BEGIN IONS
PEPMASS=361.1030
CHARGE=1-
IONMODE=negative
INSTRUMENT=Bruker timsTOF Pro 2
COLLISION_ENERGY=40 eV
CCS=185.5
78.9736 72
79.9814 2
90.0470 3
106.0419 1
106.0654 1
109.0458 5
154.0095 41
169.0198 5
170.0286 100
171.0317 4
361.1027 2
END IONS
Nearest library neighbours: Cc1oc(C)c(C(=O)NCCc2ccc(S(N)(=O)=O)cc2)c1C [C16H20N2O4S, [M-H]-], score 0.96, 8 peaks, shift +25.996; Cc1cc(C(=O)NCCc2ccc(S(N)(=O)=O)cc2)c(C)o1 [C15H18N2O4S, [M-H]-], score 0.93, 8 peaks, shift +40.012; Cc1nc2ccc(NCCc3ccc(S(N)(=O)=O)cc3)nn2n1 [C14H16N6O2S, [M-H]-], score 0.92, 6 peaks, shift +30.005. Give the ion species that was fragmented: [M-H]-. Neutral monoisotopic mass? 362.1100. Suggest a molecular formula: C18H19FN2O3S. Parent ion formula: C18H18FN2O3S-. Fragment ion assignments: 170.0286 C7H8NO2S-, 109.0458 C7H6F-, 78.9736 HNO2S-. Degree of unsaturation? 10. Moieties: amide, sulfonamide, benzene ring, aryl fluoride. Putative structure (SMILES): NS(=O)(=O)c1ccc(CC(=O)NC2CCCc3ccc(F)cc32)cc1. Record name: N-[(1R)-7-fluoro-1,2,3,4-tetrahydronaphthalen-1-yl]-2-(4-sulfamoylphenyl)acetamide.
